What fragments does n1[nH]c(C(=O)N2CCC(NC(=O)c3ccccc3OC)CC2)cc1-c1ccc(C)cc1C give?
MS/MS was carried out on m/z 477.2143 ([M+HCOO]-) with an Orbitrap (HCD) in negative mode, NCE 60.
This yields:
high (>30%): m/z 93.034 / 136.040 / 190.086
mid (5-30%): m/z 41.998 [CNO-] / 118.029 [C7H4NO-] / 431.208 [C25H27N4O3-]
low (<5%): m/z 54.034 [C3H4N-] / 135.044 / 149.060 / 162.055 / 202.086 / 280.145 [C17H18N3O-]
